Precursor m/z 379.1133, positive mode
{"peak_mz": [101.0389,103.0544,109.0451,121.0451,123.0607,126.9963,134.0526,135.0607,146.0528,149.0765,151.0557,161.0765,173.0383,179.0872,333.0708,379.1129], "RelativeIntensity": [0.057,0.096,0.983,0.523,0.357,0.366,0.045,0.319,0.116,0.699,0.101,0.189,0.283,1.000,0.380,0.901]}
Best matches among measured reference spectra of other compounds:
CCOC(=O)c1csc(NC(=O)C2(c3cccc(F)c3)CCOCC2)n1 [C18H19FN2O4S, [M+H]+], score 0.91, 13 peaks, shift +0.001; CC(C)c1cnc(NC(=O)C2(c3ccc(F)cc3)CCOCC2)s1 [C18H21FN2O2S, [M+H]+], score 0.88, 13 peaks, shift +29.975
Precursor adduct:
[M+H]+
Calc. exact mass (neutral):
378.1050
Candidate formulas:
C13H15ClN10O2 (-2.0 ppm), C18H19FN2O4S (+2.8 ppm), C12H21F3N2O6S (-3.2 ppm), C20H20ClFO4 (+6.9 ppm), C11H16F2N8O3S (+6.9 ppm); 151 CHNOPSFCl formulas within 10 ppm
Formula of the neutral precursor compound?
C18H19FN2O4S
Assign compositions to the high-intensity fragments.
333.0708 C16H14FN2O3S+, 179.0872 C11H12FO+, 149.0765 C10H10F+, 121.0451 C8H6F+, 109.0451 C7H6F+
Signature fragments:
109.0451 = fluorobenzyl
Substructures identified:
ester; amide; benzene ring; thiazole; aryl fluoride
Propose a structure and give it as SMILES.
c1cc(C2(C(=O)Nc3nc(C(=O)OCC)cs3)CCOCC2)ccc1F
Instrument:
Bruker timsTOF Pro 2
Energy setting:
stepped 20/40/60 eV
CCS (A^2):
190.8
